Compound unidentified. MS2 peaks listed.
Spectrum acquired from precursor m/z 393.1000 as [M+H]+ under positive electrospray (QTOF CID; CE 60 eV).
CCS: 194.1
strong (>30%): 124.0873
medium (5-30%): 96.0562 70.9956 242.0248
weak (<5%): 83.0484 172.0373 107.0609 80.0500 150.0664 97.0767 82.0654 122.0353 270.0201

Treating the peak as [M+H]+ leaves a neutral of 393.1000 - 1.0073 = 392.0927 Da.
Mass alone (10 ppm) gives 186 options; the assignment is C18H15F3N4OS, error +2.2 ppm, RDBE 12.
Fragment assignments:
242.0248 C11H7F3NS+, loss of C7H9N3O
124.0873 C6H10N3+, loss of C12H6F3NOS
107.0609 C6H7N2+, loss of C12H9F3N2OS
96.0562 C4H6N3+, loss of C14H10F3NOS
Rough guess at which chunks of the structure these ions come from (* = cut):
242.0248 *Cc1csc(-c2ccc(C(F)(F)F)cc2)n1
124.0873 *Nc1cc2n(n1)CCC2
107.0609 *c1cc2n(n1)CCC2
Our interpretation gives N-{4H,5H,6H-pyrrolo[1,2-b]pyrazol-2-yl}-2-{2-[4-(trifluoromethyl)phenyl]-1,3-thiazol-4-yl}acetamide (C18H15F3N4OS): O=C(Cc1csc(-c2ccc(C(F)(F)F)cc2)n1)Nc1cc2n(n1)CCC2
